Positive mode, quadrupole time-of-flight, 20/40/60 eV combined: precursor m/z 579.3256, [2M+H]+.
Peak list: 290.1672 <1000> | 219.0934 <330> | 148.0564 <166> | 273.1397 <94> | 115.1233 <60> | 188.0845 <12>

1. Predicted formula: C16H20FN3O
2. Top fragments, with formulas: 273.1397 C16H18FN2O+, 115.1233 C6H15N2+
3. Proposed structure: CC1(C)CNCCN1C(=O)Cc1c[nH]c2cc(F)ccc12
